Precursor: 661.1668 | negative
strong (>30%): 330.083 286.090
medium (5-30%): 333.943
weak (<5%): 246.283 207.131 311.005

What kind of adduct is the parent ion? [2M-H]-. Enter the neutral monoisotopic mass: 331.0878. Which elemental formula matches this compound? C17H17NO4S. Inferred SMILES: Cc1cc(C(=O)NC(C(=O)O)c2ccc3c(c2)CCO3)sc1C. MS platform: Bruker timsTOF Pro 2. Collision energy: 20/40 eV combined. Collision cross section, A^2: 245.1.
